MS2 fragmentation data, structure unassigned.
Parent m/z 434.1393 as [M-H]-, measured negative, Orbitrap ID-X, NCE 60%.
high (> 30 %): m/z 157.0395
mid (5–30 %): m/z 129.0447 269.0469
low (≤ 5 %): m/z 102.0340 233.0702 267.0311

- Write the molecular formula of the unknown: C23H22ClN5O2
- Annotated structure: Cc1nn(C)c(C)c1CNC(=O)c1[nH]c2ccccc2c1NC(=O)c1ccc(Cl)cc1
